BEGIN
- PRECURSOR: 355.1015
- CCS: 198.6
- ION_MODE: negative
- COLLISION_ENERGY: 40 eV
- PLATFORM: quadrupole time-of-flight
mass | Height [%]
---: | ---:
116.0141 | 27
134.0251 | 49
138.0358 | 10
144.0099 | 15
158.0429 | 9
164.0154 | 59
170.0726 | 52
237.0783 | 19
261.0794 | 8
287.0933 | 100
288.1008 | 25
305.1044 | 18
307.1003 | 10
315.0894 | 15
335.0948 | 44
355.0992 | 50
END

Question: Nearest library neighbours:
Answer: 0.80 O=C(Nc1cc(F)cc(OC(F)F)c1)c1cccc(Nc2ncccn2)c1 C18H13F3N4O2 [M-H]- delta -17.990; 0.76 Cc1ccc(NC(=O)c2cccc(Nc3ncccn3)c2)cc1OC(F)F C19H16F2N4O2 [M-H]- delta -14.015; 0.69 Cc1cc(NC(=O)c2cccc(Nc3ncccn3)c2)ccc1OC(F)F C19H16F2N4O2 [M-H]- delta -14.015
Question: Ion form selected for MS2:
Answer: [M-H]-
Question: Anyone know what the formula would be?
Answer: C18H14F2N4O2
Question: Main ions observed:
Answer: 335.0948 C18H12FN4O2-; 305.1044 C17H13N4O2-; 288.1008 C17H12N4O-; 287.0933 C17H11N4O-; 170.0726 C10H8N3-; 164.0154 C8H3FNO2-; 134.0251 C7H4NO2-; 116.0141 C7H2NO-
Question: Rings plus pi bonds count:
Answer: 13
Question: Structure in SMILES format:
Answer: O=C(Nc1cccc(OC(F)F)c1)c1ccc(Nc2ncccn2)cc1
Question: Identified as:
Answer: N-[3-(difluoromethoxy)phenyl]-4-[(pyrimidin-2-yl)amino]benzamide
